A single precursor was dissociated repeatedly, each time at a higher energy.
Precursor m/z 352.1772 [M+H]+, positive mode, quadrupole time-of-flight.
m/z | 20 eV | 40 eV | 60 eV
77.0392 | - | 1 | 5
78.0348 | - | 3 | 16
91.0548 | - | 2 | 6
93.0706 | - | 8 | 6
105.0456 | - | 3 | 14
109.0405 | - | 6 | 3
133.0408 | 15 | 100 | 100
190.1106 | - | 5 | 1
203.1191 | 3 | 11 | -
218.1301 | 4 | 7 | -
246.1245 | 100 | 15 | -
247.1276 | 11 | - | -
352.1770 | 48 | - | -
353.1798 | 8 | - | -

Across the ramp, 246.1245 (C13H16N3O2+) is the base peak at the low end and 133.0408 (C7H5N2O+) at the high end.
Assigned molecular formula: C19H21N5O2. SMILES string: n1nc(C23CCCC2CN(C(=O)c2ccc(C#N)n2C)C3)oc1C1CC1.
